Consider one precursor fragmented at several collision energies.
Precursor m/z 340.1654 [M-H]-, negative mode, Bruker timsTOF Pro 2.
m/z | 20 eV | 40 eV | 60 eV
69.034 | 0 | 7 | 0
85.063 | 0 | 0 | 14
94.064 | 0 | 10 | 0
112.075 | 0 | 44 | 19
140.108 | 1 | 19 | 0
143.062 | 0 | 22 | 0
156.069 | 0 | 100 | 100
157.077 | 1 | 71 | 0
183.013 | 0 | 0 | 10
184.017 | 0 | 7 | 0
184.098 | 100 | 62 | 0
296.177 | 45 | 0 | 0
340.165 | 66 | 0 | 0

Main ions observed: 296.177 C18H22N3O-; 184.098 C9H14NO3-; 112.075 C6H10NO-. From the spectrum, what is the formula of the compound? C19H23N3O3. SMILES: O=C(O)CC1CN(Cc2cc(-c3ccccc3)n[nH]2)C2(CCC2)CO1.
